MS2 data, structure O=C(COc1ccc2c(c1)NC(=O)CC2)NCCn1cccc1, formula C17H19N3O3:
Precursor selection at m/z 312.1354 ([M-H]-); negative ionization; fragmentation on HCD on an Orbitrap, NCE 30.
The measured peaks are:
x=66.0342 RelativeIntensity=23
x=161.0473 RelativeIntensity=5
x=161.0711 RelativeIntensity=11
x=162.0550 RelativeIntensity=76
x=173.0710 RelativeIntensity=16
x=187.0866 RelativeIntensity=32
x=202.0498 RelativeIntensity=4
x=219.0759 RelativeIntensity=2
x=245.0919 RelativeIntensity=5
x=254.1286 RelativeIntensity=100
x=312.1353 RelativeIntensity=2
